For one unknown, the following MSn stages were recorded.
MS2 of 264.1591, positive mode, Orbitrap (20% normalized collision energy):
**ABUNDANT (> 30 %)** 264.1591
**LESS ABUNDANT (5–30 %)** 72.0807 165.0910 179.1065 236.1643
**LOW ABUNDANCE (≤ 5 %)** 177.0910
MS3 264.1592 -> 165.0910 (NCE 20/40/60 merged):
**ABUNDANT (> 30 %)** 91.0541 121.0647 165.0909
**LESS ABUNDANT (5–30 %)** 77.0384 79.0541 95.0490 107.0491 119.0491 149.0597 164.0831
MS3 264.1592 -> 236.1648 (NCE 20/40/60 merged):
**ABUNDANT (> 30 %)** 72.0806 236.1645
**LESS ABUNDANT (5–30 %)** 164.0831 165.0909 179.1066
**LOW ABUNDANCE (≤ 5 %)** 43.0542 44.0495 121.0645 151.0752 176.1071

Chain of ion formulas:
C15H22NO3+ -(C5H9NO)-> C10H13O2+
C15H22NO3+ -(CO)-> C14H22NO2+
adduct: [M+H]+
formula: C15H21NO3
smiles: CCCN1CCc2cc(OC)c(OC)cc2CC1=O
